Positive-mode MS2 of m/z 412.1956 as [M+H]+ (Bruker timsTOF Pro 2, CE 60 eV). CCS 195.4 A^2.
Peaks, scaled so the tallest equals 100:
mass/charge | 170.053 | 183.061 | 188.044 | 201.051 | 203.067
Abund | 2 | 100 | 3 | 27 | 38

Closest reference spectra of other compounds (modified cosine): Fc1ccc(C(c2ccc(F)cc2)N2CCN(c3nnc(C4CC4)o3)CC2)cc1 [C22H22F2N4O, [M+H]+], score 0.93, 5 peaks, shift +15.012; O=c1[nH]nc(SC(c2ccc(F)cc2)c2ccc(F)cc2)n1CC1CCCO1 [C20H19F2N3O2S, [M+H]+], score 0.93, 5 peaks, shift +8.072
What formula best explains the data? C22H23F2N5O
Assigned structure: O=C(CCn1cncn1)N1CCN(C(c2ccc(F)cc2)c2ccc(F)cc2)CC1
